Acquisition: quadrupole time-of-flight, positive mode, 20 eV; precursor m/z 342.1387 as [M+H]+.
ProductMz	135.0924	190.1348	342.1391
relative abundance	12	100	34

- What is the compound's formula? C17H19N5OS
- Total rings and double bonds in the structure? 11
- Structure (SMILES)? CC(c1nc(-c2cccs2)no1)N1CCc2c(ncn2C2CC2)C1
